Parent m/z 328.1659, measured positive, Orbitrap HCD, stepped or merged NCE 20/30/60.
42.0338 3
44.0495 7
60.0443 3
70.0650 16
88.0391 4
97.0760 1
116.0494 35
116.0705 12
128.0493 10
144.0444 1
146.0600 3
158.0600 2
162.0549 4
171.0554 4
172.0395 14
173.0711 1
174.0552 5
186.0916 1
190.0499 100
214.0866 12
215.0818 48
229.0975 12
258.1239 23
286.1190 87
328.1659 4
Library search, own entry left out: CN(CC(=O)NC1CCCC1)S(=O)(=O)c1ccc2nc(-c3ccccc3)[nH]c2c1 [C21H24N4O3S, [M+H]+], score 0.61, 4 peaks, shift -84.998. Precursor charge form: [M+H]+. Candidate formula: C18H21N3O3. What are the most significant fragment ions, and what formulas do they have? 286.1190 C15H16N3O3+; 258.1239 C14H16N3O2+; 215.0818 C12H11N2O2+; 116.0494 C8H6N+; 70.0650 C4H8N+. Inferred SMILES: CCCOc1nc2ccccc2cc1C(=O)N1CCCNC(=O)C1.
